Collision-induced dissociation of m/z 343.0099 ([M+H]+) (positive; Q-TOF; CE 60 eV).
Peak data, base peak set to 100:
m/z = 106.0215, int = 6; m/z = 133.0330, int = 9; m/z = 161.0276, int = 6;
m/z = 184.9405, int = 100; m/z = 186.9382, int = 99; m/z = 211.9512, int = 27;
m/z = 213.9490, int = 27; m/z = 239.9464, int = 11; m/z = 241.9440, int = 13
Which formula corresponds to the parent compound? C13H12BrFN2O3. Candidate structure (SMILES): CCC(NC(=O)c1cc2c(F)c(Br)ccc2[nH]1)C(=O)O. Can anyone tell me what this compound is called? (2S)-2-[(5-bromo-4-fluoro-1H-indol-2-yl)formamido]butanoic acid.
